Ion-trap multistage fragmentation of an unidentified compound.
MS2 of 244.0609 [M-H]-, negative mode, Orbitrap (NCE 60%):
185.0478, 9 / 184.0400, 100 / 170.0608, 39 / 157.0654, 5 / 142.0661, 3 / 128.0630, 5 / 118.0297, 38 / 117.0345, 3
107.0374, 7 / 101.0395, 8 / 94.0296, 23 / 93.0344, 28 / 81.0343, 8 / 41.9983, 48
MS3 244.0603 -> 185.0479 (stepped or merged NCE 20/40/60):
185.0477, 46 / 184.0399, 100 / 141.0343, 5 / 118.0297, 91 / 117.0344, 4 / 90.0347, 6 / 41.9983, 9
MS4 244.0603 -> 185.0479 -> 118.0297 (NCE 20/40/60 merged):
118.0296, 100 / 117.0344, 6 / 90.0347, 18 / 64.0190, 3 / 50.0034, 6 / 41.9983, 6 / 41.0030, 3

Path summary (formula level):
C13H10NO4- -(C2H3O2)-> C11H7NO2-
Question: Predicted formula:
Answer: C13H11NO4
Question: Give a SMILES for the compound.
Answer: COc1ccccc1-c1ccc(C(=O)O)c(=O)[nH]1
